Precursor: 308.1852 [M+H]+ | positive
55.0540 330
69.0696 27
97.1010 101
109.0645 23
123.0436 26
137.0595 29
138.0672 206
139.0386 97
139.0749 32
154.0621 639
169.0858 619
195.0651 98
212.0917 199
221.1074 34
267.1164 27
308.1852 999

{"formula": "C17H25NO4", "fragments": "212.0917 C10H14NO4+; 195.0651 C10H11O4+; 169.0858 C9H13O3+; 154.0621 C8H10O3+; 139.0749 C8H11O2+; 138.0672 C8H10O2+; 97.1010 C7H13+; 55.0540 C4H7+", "smiles": "COc1cc(C(=O)NC2CCC(C)CC2)cc(OC)c1OC", "instrument": "Orbitrap ID-X", "collision_energy": "NCE 20/30/60 merged"}
